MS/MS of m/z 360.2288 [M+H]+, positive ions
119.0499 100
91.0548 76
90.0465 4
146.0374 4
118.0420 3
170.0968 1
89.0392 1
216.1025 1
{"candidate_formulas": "C20H29N3O3 (+1.8 ppm), C14H31F2N3O5 (-4.6 ppm), C20H29F4N (-5.8 ppm), C18H28F3N3O (+8.6 ppm); 28 CHNOPSFCl formulas within 10 ppm", "formula": "C20H29N3O3", "fragments": "119.0499 C8H7O+, 91.0548 C7H7+, 90.0465 C7H6+", "groups": "amide; methoxy; tertiary amine; benzene ring; pyrrolidine", "smiles": "CNC(=O)C1(COC)CCCN1C(=O)c1cccc(CN2CCCC2)c1", "name": "2-(methoxymethyl)-N-methyl-1-{3-[(pyrrolidin-1-yl)methyl]benzoyl}pyrrolidine-2-carboxamide", "instrument": "Bruker timsTOF Pro 2", "collision_energy": "60 eV", "ccs": "181.2"}
